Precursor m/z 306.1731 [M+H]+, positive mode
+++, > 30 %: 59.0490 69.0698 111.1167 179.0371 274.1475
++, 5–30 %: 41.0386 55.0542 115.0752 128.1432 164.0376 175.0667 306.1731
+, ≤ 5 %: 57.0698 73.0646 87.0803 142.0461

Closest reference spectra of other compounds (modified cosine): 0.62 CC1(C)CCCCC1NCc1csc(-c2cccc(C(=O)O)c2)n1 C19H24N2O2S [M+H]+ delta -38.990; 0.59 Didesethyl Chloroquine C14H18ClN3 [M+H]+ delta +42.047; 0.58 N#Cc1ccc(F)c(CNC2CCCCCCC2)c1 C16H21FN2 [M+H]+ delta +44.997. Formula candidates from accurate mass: C14H27NO4S (-0.8 ppm), C15H20FN5O (+2.1 ppm), C13H25FN3O2P (-3.3 ppm), C14H25ClFN3O (-3.9 ppm); 8 CHNOPSFCl formulas within 5 ppm. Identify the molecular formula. C14H27NO4S. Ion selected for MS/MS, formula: C14H28NO4S+. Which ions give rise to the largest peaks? 274.1475 C13H24NO3S+, 179.0371 C6H11O4S+, 111.1167 C8H15+, 69.0698 C5H9+, 59.0490 C3H7O+. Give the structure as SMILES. COC(=O)C(C)(C)CS(=O)(=O)N1CC(C)CCCC1C. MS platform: Orbitrap ID-X, MSn scans merged into one pseudo-MS2. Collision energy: merged NCE 15/20/30/40/60.
